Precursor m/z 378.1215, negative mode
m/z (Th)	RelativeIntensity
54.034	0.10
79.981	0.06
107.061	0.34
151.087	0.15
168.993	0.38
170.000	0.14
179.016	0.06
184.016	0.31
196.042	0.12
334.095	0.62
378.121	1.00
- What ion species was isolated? [M-H]-
- Which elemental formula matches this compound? C18H22ClN3O4
- Exercise: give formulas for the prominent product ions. 179.016 C9H6ClNO-
- Which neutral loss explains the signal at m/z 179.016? C9H15N2O3
- Inferred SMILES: C1(C)Cc2c(C(=O)NCc3cc(Cl)c(OC)c(OC)c3)n[nH]c2C(C)O1
- Instrument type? Orbitrap ID-X
- Energy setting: stepped or merged NCE 20/30/60
